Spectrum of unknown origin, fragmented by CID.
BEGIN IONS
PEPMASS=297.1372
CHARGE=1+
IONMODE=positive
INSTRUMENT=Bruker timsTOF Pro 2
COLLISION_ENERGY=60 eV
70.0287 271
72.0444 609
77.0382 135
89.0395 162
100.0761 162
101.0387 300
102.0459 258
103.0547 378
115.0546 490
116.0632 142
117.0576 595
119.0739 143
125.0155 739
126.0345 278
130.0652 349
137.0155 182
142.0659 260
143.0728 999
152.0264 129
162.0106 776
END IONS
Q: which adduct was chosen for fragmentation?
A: [M+H]+
Q: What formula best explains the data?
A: C15H21ClN2O2
Q: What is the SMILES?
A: CCN(CC)C(=O)N1CCOC(c2cccc(Cl)c2)C1
